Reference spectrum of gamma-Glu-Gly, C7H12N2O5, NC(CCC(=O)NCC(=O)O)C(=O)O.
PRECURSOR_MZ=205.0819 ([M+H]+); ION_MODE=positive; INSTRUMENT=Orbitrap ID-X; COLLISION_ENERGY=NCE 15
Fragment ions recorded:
76.039;78.4 (C2H6NO2+)
84.044;32.5 (C4H6NO+)
130.050;100.0 (C5H8NO3+)
142.050;40.0 (C6H8NO3+)
159.076;5.8 (C6H11N2O3+)
188.055;40.1 (C7H10NO5+)
205.082;32.4 (C7H13N2O5+)
